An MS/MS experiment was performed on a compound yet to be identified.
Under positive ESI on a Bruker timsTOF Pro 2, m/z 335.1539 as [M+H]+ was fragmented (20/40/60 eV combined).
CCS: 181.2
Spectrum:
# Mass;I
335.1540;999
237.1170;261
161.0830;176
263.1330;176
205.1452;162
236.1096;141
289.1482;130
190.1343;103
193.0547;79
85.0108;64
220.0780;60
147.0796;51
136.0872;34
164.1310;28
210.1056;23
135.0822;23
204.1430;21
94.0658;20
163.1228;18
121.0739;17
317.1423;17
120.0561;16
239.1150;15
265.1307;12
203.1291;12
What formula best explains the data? C16H22N4O2S. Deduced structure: CCCCc1c(C)nc2nc(SC3CC(C)OC3=O)nn2c1C.
